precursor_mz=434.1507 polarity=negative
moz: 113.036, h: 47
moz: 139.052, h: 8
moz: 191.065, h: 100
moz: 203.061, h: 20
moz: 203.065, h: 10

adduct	[M+HCOO]-
formula	C18H23N5O3S
smiles	c1(C)c(C(=O)N2CCN(CC(=O)NC)C(=O)C2)sc2nc(CC)nc(C)c12
instrument	Bruker timsTOF Pro 2
collision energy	60 eV
ccs	207.8
